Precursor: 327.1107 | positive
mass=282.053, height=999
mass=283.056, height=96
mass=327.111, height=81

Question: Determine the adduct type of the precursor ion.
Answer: [M+H]+
Question: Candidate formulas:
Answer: C9H11F5N8 (+2.3 ppm), C11H17F3N4O2S (+3.0 ppm), C16H17F3N2S (-9.3 ppm); 64 CHNOPSFCl formulas within 10 ppm
Question: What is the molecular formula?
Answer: C11H17F3N4O2S
Question: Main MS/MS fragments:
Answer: 282.053 C9H11F3N3O2S+
Question: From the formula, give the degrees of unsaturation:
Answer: 4
Question: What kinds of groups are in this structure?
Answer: sulfonamide; piperidine; imidazole; trifluoromethyl
Question: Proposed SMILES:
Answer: CN(C)S(=O)(=O)N1CCC(c2nc(C(F)(F)F)c[nH]2)CC1
Question: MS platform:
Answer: Bruker timsTOF Pro 2
Question: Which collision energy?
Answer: 20 eV
